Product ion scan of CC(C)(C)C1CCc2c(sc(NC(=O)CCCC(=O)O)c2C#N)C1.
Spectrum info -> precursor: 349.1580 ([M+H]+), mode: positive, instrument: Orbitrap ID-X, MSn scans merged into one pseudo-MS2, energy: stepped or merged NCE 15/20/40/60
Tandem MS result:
Intense [above 30% of base peak]: 235.1263; 331.1472 | Moderate [5-30%]: 55.0176; 57.0697; 114.0548; 151.0322; 162.0370; 177.0479; 218.0997; 261.1055; 303.1526; 349.1574 | Faint [below 5%]: 137.0166; 149.0230; 271.1263; 277.1369
